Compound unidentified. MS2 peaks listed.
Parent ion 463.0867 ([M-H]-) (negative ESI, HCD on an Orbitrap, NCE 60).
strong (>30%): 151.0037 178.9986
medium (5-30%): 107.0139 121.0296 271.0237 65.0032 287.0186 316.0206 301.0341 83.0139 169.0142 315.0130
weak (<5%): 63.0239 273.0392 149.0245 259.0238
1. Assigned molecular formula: C21H20O12
2. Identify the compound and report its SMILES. c12cc(O)cc(O)c1c(=O)c(O)c(-c1ccc(O)c(OC3OC(CO)C(O)C(O)C3O)c1)o2
3. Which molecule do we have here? quercetin-3'-glucoside
